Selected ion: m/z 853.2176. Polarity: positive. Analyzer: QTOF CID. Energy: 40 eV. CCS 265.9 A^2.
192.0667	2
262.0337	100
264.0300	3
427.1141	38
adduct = [2M+H]+
formula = C22H19FN2O4S
smiles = Cc1cc(NC(=O)c2cccc(F)c2)sc1C(=O)N1CCOc2cc(O)ccc2C1
